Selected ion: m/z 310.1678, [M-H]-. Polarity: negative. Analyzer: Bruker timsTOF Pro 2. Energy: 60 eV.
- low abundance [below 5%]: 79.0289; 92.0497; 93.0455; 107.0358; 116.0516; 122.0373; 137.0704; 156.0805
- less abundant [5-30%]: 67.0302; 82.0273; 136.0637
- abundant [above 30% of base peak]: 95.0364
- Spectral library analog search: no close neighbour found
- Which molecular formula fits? C17H21N5O
- Annotated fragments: 136.0637 C5H6N5-; 116.0516 C8H6N-; 95.0364 C3H3N4-; 92.0497 C6H6N-
- Proposed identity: 5-[1-(1-phenylcyclopentanecarbonyl)pyrrolidin-3-yl]-2H-1,2,3,4-tetrazole
- Report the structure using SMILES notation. O=C(N1CCC(c2nn[nH]n2)C1)C1(c2ccccc2)CCCC1
